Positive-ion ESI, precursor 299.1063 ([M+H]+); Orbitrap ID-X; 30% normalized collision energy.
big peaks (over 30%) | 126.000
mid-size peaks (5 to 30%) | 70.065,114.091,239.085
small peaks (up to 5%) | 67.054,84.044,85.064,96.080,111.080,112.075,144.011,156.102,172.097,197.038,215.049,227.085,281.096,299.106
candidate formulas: C13H18N2O4S (+1.0 ppm), C11H20FO6P (+2.9 ppm), C15H20Cl2N2 (-4.5 ppm), C10H16F6O3 (-4.5 ppm), C10H16F2N2O6 (+4.6 ppm); 22 CHNOPSFCl formulas within 5 ppm
formula: C13H18N2O4S
fragments: 239.085 C11H15N2O2S+; 126.000 C5H4NOS+; 114.091 C6H12NO+; 70.065 C4H8N+
rdbe: 6
groups: carboxylic acid; amide
smiles: c1snc(C)c1C(=O)N(CCC(=O)O)CC1CCCO1
